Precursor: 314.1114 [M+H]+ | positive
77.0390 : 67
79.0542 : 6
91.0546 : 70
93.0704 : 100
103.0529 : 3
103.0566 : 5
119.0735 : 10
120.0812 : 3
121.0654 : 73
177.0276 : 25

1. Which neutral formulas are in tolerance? C9H20N3O7P (+0.8 ppm), C14H14F3N3O2 (+1.0 ppm), C16H18ClF2NO (-1.2 ppm), C12H25ClNO2PS (+2.9 ppm); 46 CHNOPSFCl formulas within 10 ppm
2. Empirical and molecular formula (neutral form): C14H14F3N3O2
3. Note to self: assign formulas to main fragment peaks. 93.0704 C7H9+, 91.0546 C7H7+, 77.0390 C6H5+
4. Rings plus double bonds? 8
5. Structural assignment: Cc1c(C(F)(F)F)n[nH]c1C(=O)NCc1ccc(CO)cc1
6. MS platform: Bruker timsTOF Pro 2
7. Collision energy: 40 eV
8. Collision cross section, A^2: 170.9
